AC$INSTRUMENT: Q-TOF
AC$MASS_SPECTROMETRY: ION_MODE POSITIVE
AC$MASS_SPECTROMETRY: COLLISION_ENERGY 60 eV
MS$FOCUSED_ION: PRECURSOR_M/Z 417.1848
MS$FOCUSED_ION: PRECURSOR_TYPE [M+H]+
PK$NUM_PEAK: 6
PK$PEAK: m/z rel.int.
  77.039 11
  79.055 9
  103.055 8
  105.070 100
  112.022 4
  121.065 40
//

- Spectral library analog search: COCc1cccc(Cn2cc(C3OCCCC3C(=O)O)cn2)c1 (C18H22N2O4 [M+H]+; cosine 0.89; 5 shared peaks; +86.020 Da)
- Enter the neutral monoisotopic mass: 416.1770
- Formula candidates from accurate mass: C22H28N2O4S (+1.3 ppm), C23H21FN6O (+3.5 ppm), C17H33ClO9 (-9.1 ppm); 136 CHNOPSFCl formulas within 10 ppm
- Composition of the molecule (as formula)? C22H28N2O4S
- Product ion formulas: 121.065 C8H9O+, 112.022 C5H6NS+, 105.070 C8H9+, 103.055 C8H7+, 79.055 C6H7+, 77.039 C6H5+
- Indicative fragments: 121.065 = methoxybenzyl; 77.039 = phenyl
- What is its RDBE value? 10
- Suggested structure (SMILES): COc1ccc(CNC(=O)C2CCN(S(=O)(=O)Cc3ccccc3C)CC2)cc1
